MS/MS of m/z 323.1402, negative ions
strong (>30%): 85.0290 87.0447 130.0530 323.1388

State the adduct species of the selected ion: [M-H]-
Candidate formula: C19H20N2O3
What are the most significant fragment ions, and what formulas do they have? 130.0530 C8H6N2-, 87.0447 C4H7O2-, 85.0290 C4H5O2-
Rings/DBs: 11
Compound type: Indazoles
Name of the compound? Bindarit
Resolved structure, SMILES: CC(C)(OCc1nn(Cc2ccccc2)c2ccccc12)C(=O)O
Instrument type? Orbitrap ID-X
Which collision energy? 30% (normalized)
